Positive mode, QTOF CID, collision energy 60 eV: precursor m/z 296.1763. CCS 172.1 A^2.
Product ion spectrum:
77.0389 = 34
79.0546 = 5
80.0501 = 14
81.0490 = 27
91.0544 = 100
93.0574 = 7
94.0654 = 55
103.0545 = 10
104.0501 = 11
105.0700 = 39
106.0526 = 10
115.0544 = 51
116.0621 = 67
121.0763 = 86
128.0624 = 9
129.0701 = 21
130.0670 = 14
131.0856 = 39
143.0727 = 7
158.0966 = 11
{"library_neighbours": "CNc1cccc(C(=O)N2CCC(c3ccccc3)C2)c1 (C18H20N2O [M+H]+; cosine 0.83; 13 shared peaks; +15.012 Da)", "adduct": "[M+H]+", "formula": "C18H21N3O", "fragments": "131.0856 C10H11+, 121.0763 C7H9N2+, 116.0621 C9H8+, 115.0544 C9H7+, 105.0700 C8H9+, 94.0654 C6H8N+, 91.0544 C7H7+, 77.0389 C6H5+", "name": "2-cyclopropyl-5-methyl-N-(4,5,6,7-tetrahydro-1H-indazol-7-yl)benzamide", "smiles": "Cc1ccc(C2CC2)c(C(=O)NC2CCCc3cn[nH]c32)c1"}
